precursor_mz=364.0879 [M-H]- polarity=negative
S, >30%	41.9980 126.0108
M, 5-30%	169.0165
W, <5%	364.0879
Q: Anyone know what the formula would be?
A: C17H20ClN3O2S
Q: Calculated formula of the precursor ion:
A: C17H19ClN3O2S-
Q: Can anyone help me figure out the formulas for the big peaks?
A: 41.9980 CNO-
Q: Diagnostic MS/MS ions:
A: 41.9980 = cyanate
Q: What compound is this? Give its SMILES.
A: O=C(NCC(c1cccs1)N1CCOCC1)Nc1cccc(Cl)c1
Q: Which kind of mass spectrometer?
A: Orbitrap ID-X
Q: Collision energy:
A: NCE 20
